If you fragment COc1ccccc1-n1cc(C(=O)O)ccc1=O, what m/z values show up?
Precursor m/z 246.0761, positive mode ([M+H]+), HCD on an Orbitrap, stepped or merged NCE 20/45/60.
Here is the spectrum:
strong (>30%): 246.0761 [C13H12NO4+] 185.0471 [C11H7NO2+]
medium (5-30%): 228.0656 [C13H10NO3+] 214.0500 [C12H8NO3+] 213.0421 [C12H7NO3+] 200.0706 [C12H10NO2+] 187.0628 [C11H9NO2+] 186.0550 [C11H8NO2+] 157.0521 [C10H7NO+]
weak (<5%): 172.0758 [C11H10NO+] 170.0601 [C11H8NO+] 95.0491 [C6H7O+]
